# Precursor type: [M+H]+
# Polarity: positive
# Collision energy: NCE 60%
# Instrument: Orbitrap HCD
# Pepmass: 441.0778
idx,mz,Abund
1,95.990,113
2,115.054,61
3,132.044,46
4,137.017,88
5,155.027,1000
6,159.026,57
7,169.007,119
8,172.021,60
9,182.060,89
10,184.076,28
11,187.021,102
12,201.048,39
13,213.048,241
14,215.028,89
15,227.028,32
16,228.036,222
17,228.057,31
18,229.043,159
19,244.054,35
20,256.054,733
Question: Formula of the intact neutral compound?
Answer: C21H17ClN4O3S
Question: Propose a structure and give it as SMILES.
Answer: COc1ccc(Cl)cc1NC(=O)Cn1nc(-c2ccccc2)c2sc(C)nc2c1=O
